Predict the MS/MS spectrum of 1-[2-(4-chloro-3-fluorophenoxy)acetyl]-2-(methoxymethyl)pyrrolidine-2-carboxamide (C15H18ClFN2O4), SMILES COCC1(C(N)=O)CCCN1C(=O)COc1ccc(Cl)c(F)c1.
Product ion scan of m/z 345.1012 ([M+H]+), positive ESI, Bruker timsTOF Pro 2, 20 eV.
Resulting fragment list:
big peaks, above 30% of base peak	300.0806 [C14H16ClFNO3+]
mid-size peaks, 5-30%	114.0917 [C6H12NO+] 272.0854 [C13H16ClFNO2+] 313.0753 [C14H15ClFN2O3+]
small peaks, below 5%	345.1000 [C15H19ClFN2O4+]
CCS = 240.1
